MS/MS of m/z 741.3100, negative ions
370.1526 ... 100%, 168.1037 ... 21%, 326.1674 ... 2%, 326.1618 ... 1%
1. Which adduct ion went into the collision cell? [2M-H]-
2. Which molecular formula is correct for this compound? C18H21N5O4
3. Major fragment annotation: 370.1526 C18H20N5O4-, 168.1037 C9H14NO2-
4. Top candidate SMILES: O=C(O)C1CC2CCCCC2N1C(=O)CCc1nc(-c2ncccn2)no1
5. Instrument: Bruker timsTOF Pro 2
6. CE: 40 eV
7. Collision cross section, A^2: 258.8
